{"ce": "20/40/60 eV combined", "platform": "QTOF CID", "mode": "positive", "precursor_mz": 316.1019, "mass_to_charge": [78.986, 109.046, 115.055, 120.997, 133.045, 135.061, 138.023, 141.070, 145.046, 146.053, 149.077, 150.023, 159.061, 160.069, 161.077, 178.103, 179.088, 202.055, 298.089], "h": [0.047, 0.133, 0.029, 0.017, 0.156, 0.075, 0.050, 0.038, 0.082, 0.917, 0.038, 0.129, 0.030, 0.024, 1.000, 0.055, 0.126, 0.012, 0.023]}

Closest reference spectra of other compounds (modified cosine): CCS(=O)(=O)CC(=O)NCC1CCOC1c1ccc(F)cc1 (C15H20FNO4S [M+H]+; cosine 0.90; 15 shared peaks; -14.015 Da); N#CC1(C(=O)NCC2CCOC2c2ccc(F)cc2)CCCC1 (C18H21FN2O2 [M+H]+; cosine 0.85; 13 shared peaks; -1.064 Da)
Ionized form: [M+H]+
neutral_monoisotopic_mass: 315.0941
Deduce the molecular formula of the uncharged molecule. C14H18FNO4S
Major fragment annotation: 179.088 C11H12FO+, 161.077 C11H10F+, 150.023 C4H8NO3S+, 146.053 C10H7F+, 145.046 C10H6F+, 135.061 C9H8F+, 133.045 C9H6F+, 109.046 C7H6F+
Diagnostic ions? 109.046 = fluorobenzyl
Rings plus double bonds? 6
Proposed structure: CS(=O)(=O)CC(=O)NCC1CCOC1c1ccc(F)cc1
